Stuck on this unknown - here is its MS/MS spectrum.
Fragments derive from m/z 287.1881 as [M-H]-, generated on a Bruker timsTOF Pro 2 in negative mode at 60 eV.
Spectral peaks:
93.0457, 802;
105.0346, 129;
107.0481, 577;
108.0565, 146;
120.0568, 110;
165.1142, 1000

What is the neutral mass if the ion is [M-H]-? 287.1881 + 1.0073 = 288.1954 Da.
Mass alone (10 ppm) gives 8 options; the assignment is C16H24N4O, error +1.3 ppm, RDBE 7.
Peak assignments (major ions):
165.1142 C8H13N4-, loss of C8H10O
120.0568 C6H6N3-, loss of C10H17NO
108.0565 C5H6N3-, loss of C11H17NO
105.0346 C7H5O-, loss of C9H18N4
93.0457 C5H5N2-, loss of C11H18N2O
Bond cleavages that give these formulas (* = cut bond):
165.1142 *N1CCN(C)C(c2ncc[nH]2)C1
108.0565 *C(c1ncc[nH]1)N(*)C
93.0457 *CC(*)c1ncc[nH]1
Thus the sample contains 2-(cyclohex-1-en-1-yl)-1-[3-(1H-imidazol-2-yl)-4-methylpiperazin-1-yl]ethan-1-one (C16H24N4O), drawn as CN1CCN(C(=O)CC2=CCCCC2)CC1c1ncc[nH]1.
